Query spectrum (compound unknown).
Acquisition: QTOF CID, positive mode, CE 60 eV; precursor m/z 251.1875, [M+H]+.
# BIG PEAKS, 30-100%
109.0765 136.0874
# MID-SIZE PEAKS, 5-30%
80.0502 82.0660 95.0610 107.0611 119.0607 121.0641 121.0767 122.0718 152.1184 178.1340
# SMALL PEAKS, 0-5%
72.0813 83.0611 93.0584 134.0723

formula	C13H22N4O
groups	amide, tertiary amine, pyrazole
smiles	CCCN1CCc2c(cnn2C)C1C(=O)N(C)C
